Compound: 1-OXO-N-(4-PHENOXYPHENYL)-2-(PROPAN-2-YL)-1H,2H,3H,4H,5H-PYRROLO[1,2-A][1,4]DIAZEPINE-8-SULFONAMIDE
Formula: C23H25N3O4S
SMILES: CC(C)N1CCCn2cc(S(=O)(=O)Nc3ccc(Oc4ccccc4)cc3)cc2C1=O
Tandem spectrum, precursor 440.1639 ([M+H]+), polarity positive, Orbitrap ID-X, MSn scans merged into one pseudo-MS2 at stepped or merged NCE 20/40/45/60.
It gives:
mass=51.0229; intensity=17; ann=C4H3+ | mass=53.0386; intensity=3; ann=C4H5+ | mass=77.0384; intensity=37; ann=C6H5+ | mass=80.0493; intensity=9; ann=C5H6N+
mass=95.0490; intensity=22; ann=C6H7O+ | mass=102.0462; intensity=3 | mass=105.0446; intensity=7 | mass=108.0442; intensity=17; ann=C6H6NO+
mass=128.0619; intensity=24 | mass=129.0697; intensity=40 | mass=150.0785; intensity=3; ann=C8H10N2O+ | mass=156.0806; intensity=8; ann=C11H10N+
mass=184.0756; intensity=100; ann=C12H10NO+ | mass=185.0835; intensity=20 | mass=192.1257; intensity=6; ann=C11H16N2O+ | mass=440.1631; intensity=66; ann=C23H26N3O4S+
